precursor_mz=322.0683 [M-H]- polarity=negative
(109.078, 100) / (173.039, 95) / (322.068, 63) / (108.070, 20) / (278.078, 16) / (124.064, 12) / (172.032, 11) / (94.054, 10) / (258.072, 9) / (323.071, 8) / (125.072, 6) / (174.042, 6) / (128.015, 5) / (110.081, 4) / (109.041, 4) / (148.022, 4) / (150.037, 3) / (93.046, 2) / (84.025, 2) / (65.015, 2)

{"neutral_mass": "323.0751", "formula": "C11H15F2N3O4S", "rdbe": "5", "groups": "carboxylic acid, sulfonamide, pyrrolidine, imidazole", "smiles": "[nH]1cc(S(=O)(=O)N2CC(F)(F)CC2C(=O)O)nc1C(C)C", "instrument": "Bruker timsTOF Pro 2", "collision_energy": "20/40/60 eV combined", "ccs": "163.8"}
